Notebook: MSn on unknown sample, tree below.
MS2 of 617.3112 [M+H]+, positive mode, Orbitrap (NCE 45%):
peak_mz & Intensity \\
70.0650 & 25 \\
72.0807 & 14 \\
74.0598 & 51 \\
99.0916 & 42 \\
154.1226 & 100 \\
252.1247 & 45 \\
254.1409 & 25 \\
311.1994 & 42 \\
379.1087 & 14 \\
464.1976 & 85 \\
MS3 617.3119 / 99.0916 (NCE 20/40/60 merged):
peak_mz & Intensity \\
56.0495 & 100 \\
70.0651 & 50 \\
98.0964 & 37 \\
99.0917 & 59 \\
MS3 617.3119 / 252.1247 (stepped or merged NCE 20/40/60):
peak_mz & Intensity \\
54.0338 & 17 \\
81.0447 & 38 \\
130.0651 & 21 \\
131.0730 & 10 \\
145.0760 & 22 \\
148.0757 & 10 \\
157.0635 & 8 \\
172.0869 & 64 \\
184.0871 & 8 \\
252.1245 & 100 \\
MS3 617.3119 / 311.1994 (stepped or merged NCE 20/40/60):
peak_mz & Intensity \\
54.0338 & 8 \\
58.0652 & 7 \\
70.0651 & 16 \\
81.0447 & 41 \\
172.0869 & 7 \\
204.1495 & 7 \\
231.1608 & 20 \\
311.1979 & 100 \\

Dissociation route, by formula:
C33H42ClN8O2+, minus C28H31ClN6O2 gives C5H11N2+
C33H42ClN8O2+, minus C19H28ClN3O2 gives C14H14N5+
Q: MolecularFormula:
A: C33H41ClN8O2
Q: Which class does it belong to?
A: Piperazines
Q: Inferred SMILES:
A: CCC(=O)NC1CCC(N2C(=O)N(c3ccccc3Cl)Cc3cnc(Nc4ccc(N5CCN(C)CC5)c(C)c4)nc32)CC1
